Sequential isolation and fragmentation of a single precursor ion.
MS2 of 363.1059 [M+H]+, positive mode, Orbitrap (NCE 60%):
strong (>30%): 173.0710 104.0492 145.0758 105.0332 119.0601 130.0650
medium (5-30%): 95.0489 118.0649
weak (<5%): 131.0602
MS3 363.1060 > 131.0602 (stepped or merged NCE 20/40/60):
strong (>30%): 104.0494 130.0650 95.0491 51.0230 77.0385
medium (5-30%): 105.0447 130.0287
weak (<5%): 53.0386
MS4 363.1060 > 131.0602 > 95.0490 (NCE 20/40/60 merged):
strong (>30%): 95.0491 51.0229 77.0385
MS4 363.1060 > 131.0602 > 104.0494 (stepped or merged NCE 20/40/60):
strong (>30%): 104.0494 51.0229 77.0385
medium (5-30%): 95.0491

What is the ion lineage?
C17H14F3N4O2+ -(C9H7F3N2O2)-> C8H7N2+ -(CHN)-> C7H6N+
Neutral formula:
C17H13F3N4O2
Translate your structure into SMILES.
O=C(NCCc1nnc(-c2ccccc2)o1)c1ccnc(C(F)(F)F)c1
